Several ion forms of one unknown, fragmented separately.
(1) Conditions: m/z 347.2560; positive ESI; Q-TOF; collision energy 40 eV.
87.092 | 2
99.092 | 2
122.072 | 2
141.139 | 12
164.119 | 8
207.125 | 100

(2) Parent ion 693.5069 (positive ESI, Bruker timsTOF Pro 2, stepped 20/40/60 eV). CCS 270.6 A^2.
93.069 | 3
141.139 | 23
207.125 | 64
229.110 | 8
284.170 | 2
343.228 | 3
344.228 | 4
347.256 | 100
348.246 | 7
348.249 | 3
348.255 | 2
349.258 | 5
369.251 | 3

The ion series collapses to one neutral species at 346.2487 from 347.2560 as [M+H]+; 346.2498 from 693.5069 as [2M+H]+.
Q: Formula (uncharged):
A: C18H30N6O
Q: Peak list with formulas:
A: from the [M+H]+ precursor, 207.125 C10H15N4O+, 164.119 C9H14N3+, 141.139 C8H17N2+
Q: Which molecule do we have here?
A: 4-(cyclopropylmethyl)-N-(2-{5H,6H,7H,8H,9H-[1,2,4]triazolo[4,3-a]azepin-3-yl}ethyl)piperazine-1-carboxamide
Q: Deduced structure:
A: O=C(NCCc1nnc2n1CCCCC2)N1CCN(CC2CC2)CC1
